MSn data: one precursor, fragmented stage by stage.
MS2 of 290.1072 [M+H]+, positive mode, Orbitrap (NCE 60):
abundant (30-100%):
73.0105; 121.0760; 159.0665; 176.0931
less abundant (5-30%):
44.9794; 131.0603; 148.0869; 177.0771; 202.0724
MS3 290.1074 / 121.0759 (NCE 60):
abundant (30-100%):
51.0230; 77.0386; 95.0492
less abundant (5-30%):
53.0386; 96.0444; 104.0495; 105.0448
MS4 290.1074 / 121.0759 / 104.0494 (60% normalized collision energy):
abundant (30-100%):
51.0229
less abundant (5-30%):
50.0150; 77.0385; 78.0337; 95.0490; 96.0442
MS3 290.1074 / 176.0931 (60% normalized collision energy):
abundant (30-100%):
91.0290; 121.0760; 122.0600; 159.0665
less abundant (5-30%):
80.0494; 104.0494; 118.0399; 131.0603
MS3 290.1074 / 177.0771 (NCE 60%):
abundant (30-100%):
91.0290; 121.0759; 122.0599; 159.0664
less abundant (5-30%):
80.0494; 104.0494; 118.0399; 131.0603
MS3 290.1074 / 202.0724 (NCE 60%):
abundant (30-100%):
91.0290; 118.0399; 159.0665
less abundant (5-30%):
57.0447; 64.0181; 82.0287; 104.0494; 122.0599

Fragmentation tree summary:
C13H16N5OS+, minus C6H7N3OS gives C7H9N2+, minus H3N gives C7H6N+
C13H16N5OS+, minus C5H6OS gives C8H10N5+
C13H16N5OS+, minus C4H8S gives C9H8N5O+
formula	C13H15N5OS
smiles	n1[nH]c(C)nc1-c1ccnc(NC(=O)CC2CSC2)c1
